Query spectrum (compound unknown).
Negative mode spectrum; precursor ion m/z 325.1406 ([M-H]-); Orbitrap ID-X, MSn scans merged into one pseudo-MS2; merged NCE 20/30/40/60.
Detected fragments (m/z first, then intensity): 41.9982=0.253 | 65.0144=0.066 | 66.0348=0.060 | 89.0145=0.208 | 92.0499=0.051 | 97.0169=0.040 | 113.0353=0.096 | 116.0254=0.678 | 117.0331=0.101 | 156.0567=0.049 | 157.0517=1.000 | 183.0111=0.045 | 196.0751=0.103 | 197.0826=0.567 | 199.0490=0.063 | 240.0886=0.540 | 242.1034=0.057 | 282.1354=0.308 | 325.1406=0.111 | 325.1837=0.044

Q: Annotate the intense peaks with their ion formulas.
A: 197.0826 C11H9N4-; 157.0517 C8H5N4-; 116.0254 C6H2N3-
Q: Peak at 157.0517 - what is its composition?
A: C8H5N4-
Q: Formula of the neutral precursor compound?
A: C16H18N6O2
Q: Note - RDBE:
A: 11
Q: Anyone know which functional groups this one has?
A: amide, pyridine
Q: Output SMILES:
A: CC(C)NC(=O)Cc1nnc2cc(-c3nc(C4CC4)no3)ccn12
Q: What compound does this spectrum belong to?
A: 2-[7-(3-CYCLOPROPYL-1,2,4-OXADIAZOL-5-YL)-[1,2,4]TRIAZOLO[4,3-A]PYRIDIN-3-YL]-N-(PROPAN-2-YL)ACETAMIDE
